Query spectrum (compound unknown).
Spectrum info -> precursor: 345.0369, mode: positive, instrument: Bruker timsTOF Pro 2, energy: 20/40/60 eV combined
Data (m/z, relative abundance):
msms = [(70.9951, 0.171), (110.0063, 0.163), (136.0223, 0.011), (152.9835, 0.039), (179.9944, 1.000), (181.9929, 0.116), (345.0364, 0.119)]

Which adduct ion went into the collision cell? [M+H]+
Neutral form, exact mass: 344.0289
The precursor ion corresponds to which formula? C16H13N2O3S2+
Neutral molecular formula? C16H12N2O3S2
Suggested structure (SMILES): O=C1COc2cccc(OCc3csc(-c4cccs4)n3)c2N1
